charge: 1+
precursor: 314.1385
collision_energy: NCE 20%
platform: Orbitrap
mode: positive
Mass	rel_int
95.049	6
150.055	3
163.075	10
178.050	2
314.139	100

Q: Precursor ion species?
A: [M+H]+
Q: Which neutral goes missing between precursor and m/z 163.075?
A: C8H9NO2
Q: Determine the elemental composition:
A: C18H19NO4
Q: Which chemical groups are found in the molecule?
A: amide, benzene ring
Q: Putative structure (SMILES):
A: CCCOc1cccc(C(=O)Nc2ccc3c(c2)OCCO3)c1
